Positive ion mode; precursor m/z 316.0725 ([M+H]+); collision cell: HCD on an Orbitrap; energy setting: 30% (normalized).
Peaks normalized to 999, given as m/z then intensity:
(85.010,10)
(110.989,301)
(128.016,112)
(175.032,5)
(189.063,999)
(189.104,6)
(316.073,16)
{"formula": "C13H12F3N3OS", "smiles": "Cc1cc(C(F)(F)F)nc(CCNC(=O)c2ccsc2)n1"}
